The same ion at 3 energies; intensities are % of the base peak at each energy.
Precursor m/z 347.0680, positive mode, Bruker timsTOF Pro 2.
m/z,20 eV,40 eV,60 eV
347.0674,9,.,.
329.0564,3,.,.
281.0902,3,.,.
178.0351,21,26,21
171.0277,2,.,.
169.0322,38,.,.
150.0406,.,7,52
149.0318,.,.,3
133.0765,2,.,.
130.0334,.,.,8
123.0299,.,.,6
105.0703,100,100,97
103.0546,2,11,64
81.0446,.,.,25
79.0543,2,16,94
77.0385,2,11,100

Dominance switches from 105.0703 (C8H9+) to 77.0385 (C6H5+) across the collision energy range.
1. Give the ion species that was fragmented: [M+H]+
2. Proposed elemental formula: C14H13F3N2O3S
3. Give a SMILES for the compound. Cc1ccc(C)c(S(=O)(=O)Nc2cc(C(F)(F)F)c[nH]c2=O)c1
4. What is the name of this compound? 2,5-dimethyl-N-[2-oxo-5-(trifluoromethyl)-1,2-dihydropyridin-3-yl]benzene-1-sulfonamide
